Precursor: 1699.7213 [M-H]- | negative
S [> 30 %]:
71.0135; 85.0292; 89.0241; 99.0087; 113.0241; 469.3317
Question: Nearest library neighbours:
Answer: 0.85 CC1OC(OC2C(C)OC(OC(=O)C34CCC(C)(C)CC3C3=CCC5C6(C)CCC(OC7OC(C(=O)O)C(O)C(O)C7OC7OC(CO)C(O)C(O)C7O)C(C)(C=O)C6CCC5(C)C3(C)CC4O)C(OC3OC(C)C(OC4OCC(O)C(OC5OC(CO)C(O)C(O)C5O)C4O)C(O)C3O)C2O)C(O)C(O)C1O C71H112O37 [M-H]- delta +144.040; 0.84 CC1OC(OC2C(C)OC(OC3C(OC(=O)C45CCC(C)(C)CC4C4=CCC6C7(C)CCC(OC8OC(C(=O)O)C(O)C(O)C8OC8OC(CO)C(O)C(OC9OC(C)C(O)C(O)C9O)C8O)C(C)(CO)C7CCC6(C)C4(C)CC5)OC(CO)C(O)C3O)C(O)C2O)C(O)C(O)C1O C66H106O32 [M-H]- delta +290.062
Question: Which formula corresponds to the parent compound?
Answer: C77H120O41
Question: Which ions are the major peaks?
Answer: 113.0241 C5H5O3-, 99.0087 C4H3O3-, 89.0241 C3H5O3-, 85.0292 C4H5O2-, 71.0135 C3H3O2-
Question: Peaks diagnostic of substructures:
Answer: 113.0241 = hexuronic-acid or hexose ring fragment
Question: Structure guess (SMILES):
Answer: C1(O)COC(OC2C(O)C(C(=O)O)OC(OC3CCC4(C)C(CCC5(C)C4CC=C4C6CC(C)(C)CCC6(C(=O)OC6OC(C)C(OC(C)=O)C(O)C6OC6OC(C)C(OC7OCC(O)C(OC8OCC(O)C(O)C8O)C7O)C(OC7OC(CO)C(O)C(O)C7O)C6O)CCC45C)C3(C)C=O)C2OC2OC(CO)C(O)C(O)C2O)C(O)C1O
Question: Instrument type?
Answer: Orbitrap ID-X
Question: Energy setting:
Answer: stepped or merged NCE 20/45/60
